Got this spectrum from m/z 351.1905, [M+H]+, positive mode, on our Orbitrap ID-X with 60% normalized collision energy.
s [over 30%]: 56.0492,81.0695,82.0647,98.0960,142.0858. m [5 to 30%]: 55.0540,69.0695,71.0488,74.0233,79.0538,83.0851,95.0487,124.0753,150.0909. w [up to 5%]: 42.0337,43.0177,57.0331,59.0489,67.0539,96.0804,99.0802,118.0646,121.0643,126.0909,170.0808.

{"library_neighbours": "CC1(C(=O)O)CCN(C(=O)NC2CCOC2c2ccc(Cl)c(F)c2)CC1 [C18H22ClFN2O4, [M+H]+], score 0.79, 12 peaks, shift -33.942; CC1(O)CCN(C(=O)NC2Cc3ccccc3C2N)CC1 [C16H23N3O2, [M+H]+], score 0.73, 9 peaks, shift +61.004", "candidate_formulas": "C13H26F4N2O4 (+1.0 ppm), C9H25F3N8OS (+2.3 ppm), C18H26N2O5 (-2.7 ppm); 20 CHNOPSFCl formulas within 5 ppm", "formula": "C18H26N2O5", "smiles": "COc1cccc(C(CNC(=O)N2CCC(C)(C(=O)O)CC2)OC)c1"}
